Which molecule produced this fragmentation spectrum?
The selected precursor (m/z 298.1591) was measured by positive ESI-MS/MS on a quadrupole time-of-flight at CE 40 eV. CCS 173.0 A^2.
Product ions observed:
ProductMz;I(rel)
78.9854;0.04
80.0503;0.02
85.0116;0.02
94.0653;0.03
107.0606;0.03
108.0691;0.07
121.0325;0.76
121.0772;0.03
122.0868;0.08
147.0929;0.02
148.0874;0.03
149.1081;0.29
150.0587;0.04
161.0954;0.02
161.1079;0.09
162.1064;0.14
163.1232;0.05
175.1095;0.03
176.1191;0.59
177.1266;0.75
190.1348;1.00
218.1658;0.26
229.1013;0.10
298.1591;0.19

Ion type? [M+H]+. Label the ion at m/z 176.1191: C10H14N3+. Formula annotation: C14H23N3O2S. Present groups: tertiary amine, pyrimidine. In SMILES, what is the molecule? CC(C)c1ncc2c(n1)CN(CCCS(C)(=O)=O)CC2.
